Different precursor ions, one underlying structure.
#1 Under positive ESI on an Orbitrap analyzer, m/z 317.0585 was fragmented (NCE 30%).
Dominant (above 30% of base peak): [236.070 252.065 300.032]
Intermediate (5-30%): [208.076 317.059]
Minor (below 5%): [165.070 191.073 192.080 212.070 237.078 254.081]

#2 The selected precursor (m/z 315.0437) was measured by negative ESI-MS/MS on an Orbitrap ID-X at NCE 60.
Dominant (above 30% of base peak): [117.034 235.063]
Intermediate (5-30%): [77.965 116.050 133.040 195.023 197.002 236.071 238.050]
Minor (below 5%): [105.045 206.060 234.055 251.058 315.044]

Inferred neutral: 316.0512 from 317.0585 as [M+H]+, 316.0510 from 315.0437 as [M-H]-
Top-ranked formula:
C15H12N2O4S
Exercise: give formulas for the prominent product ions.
from the [M-H]- precursor, 236.071 C15H10NO2-; 235.063 C15H9NO2-; 117.034 C8H5O-; 116.050 C8H6N-; 77.965 NO2S-
Structure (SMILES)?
NS(=O)(=O)c1ccc(Nc2cc(=O)oc3ccccc23)cc1
